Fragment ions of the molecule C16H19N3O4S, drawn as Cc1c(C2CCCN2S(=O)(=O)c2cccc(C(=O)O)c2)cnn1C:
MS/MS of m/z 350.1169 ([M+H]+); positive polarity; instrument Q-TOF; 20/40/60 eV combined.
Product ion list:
Intense: 121.0290 [C7H5O2+], 254.0490 [C11H12NO4S+], 350.1179 [C16H20N3O4S+]
Moderate: 122.0724 [C6H8N3+], 123.0914 [C7H11N2+], 149.0353, 184.9912 [C7H5O4S+], 332.1071 [C16H18N3O3S+]
Ion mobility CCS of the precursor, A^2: 171.4
